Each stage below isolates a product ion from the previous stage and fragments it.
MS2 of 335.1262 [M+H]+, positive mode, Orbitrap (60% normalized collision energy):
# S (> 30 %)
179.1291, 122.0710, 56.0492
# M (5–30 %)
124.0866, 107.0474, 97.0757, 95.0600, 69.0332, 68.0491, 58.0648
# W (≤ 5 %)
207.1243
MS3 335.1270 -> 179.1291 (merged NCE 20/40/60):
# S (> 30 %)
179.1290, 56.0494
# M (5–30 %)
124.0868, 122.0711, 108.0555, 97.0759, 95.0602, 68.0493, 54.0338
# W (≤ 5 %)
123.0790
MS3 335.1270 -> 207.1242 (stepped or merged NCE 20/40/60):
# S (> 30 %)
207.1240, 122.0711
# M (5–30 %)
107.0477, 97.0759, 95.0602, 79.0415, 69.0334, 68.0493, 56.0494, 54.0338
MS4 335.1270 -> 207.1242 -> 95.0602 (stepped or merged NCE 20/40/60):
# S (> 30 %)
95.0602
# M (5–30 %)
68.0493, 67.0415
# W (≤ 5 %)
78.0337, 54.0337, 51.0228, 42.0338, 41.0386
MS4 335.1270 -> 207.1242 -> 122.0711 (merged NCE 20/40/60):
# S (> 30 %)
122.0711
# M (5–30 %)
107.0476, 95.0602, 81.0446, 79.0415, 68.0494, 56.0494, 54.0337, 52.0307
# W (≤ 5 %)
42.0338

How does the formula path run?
C16H20ClN4O2+ -(C7H5ClO2)-> C9H15N4+
C16H20ClN4O2+ -(C6H5ClO)-> C10H15N4O+ -(C5H8N2O)-> C5H7N2+
C16H20ClN4O2+ -(C6H5ClO)-> C10H15N4O+ -(C4H7NO)-> C6H8N3+
1. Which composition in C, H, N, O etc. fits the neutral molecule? C16H19ClN4O2
2. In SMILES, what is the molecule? c1(Cl)ccc(OC(C)(C)C(=O)NN=Cc2cnn(C)c2C)cc1
